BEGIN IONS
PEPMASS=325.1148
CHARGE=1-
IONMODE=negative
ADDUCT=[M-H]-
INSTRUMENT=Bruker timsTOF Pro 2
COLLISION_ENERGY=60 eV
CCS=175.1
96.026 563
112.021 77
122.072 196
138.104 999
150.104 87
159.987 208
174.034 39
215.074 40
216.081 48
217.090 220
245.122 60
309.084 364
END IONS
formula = C14H19FN4O2S
smiles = CCn1nc(C(C)(C)C)cc1NS(=O)(=O)c1cncc(F)c1
name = N-(3-tert-butyl-1-ethyl-1H-pyrazol-5-yl)-5-fluoropyridine-3-sulfonamide
